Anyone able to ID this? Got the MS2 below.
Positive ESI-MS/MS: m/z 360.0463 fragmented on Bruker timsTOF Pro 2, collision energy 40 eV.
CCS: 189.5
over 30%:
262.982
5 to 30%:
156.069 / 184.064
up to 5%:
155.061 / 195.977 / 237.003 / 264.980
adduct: [M+H]+
neutral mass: 359.0382
formula: C15H14BrN5O
rdbe: 11
groups: amide, benzene ring, pyrazole, aryl bromide
smiles: Cc1c(C(=O)Nc2cnn(C)c2)cnn1-c1cccc(Br)c1
